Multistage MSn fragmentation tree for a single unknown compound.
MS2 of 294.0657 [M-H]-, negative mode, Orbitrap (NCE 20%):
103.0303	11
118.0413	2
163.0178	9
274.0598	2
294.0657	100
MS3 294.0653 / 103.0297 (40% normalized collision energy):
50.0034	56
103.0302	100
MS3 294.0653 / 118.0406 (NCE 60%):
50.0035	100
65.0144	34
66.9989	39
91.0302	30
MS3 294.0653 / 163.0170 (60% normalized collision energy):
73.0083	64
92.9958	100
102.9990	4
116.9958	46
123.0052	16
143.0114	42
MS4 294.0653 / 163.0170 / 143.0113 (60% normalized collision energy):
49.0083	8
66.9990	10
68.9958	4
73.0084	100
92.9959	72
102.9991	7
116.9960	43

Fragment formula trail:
C14H8F4N3-, minus C8H5F4N gives C6H3N2-
C14H8F4N3-, minus C8H4F4 gives C6H4N3-
C14H8F4N3-, minus C7H5N3 gives C7H3F4-, minus FH gives C7H2F3-
formula	C14H9F4N3
smiles	N#Cc1ccc(NCc2cc(F)cc(C(F)(F)F)c2)cn1
name	5-({[3-fluoro-5-(trifluoromethyl)phenyl]methyl}amino)pyridine-2-carbonitrile
